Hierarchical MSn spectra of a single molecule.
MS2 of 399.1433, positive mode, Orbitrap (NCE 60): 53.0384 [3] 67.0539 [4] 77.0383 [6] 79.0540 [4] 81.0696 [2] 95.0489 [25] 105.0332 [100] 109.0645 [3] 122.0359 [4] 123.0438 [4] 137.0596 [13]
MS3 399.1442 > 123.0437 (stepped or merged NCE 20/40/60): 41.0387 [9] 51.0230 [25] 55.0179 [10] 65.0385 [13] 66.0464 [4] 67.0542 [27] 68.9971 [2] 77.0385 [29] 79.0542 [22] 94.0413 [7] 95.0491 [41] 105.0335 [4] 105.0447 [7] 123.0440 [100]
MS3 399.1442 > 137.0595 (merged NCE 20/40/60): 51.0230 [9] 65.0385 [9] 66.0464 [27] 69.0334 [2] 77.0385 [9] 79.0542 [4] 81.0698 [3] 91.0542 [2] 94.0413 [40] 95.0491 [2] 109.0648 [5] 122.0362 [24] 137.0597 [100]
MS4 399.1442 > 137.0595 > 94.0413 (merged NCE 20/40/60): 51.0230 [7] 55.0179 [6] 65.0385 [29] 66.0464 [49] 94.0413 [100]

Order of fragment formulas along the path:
C22H23O7+ -(C15H16O5)-> C7H7O2+
C22H23O7+ -(C14H14O5)-> C8H9O2+ -(C2H3O)-> C6H6O+
Q: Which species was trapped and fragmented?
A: [M+H]+
Q: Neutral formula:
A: C22H22O7
Q: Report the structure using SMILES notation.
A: COC1C=C(COC(=O)c2ccccc2)C(O)C(OC(=O)c2ccccc2)C1O
